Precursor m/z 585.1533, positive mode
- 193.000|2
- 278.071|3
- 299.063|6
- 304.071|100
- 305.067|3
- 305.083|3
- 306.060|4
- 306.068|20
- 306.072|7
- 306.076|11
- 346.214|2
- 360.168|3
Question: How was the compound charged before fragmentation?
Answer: [2M+Na]+
Question: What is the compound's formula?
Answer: C14H16ClNO3
Question: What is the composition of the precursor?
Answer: C28H32Cl2N2NaO6+
Question: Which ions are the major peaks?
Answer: 304.071 C14H16ClNNaO3+
Question: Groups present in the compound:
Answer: carboxylic acid; amide; benzene ring; pyrrolidine; aryl chloride
Question: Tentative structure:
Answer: Cc1ccc(C(=O)N2CCCC2(C)C(=O)O)cc1Cl
Question: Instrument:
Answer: Bruker timsTOF Pro 2
Question: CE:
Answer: stepped 20/40/60 eV
Question: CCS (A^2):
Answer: 239.1
